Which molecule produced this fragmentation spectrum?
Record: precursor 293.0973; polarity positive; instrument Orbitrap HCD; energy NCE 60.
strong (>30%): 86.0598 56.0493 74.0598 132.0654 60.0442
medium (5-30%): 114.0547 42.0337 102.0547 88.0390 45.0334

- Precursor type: [M+H]+
- Composition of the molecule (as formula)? C10H16N2O8
- Structure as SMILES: O=C(O)CN(CCN(CC(=O)O)CC(=O)O)CC(=O)O
- Which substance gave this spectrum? EDTA
